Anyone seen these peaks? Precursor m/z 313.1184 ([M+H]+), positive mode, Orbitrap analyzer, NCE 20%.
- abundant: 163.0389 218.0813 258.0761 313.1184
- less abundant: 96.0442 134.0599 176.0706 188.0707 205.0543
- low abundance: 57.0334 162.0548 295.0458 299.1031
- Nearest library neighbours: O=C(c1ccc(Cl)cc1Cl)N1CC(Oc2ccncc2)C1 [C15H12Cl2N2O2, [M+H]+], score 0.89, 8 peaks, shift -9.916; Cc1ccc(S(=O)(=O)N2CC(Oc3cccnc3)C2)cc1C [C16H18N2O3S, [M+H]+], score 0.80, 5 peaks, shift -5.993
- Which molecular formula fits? C17H16N2O4
- Equivalents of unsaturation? 11
- Inferred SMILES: COC(=O)c1ccc(C(=O)N2CC(Oc3cccnc3)C2)cc1
